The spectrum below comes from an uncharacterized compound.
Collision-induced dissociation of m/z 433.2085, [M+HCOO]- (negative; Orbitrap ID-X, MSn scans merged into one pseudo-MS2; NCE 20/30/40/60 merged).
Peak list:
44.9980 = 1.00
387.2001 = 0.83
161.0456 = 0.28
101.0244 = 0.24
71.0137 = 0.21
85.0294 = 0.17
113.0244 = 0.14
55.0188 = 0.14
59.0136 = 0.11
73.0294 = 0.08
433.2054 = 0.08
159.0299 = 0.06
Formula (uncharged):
C19H32O8
Q: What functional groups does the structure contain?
ketone, alcohol, glycoside
Annotation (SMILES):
CC(=O)CCC1=C(C)C(OC2OC(CO)C(O)C(O)C2O)C(O)CC1(C)C
